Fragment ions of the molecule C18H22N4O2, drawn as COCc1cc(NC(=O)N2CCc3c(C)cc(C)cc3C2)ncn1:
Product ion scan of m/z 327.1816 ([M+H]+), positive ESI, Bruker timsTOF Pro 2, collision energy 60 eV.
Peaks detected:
intense [>30%]: 105.0706 [C8H9+] 107.0248 [C5H3N2O+] 115.0549 [C9H7+] 128.0629 [C10H8+] 129.0701 [C10H9+] 130.0663 [C9H8N+] 130.0784 [C10H10+] 145.0977 155.0732 [C11H9N+] 158.0606 [C10H8NO+] 170.0973 [C12H12N+] 173.0841 [C9H9N4+] | moderate [5-30%]: 79.0294 [C4H3N2+] 91.0551 [C7H7+] 117.0705 [C9H9+] 133.1021 [C10H13+] 143.0866 [C11H11+] 144.0830 [C10H10N+] 154.0655 [C11H8N+] 172.0768 [C11H10NO+]
